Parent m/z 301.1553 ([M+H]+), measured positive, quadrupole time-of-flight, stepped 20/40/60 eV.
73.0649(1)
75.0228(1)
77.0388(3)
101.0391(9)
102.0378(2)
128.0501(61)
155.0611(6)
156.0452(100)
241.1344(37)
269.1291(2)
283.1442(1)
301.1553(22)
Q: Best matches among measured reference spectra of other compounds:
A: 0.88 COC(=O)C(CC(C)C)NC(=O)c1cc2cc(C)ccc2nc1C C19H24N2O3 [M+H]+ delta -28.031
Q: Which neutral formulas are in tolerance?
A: C17H20N2O3 (+2.1 ppm), C15H17FN6 (-6.2 ppm), C9H25ClN6OS (-6.3 ppm), C14H24N2O3S (-9.1 ppm); 33 CHNOPSFCl formulas within 10 ppm
Q: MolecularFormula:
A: C17H20N2O3
Q: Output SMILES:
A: O=C(OC)C(NC(=O)c1cccc2cccnc12)C(C)(C)C
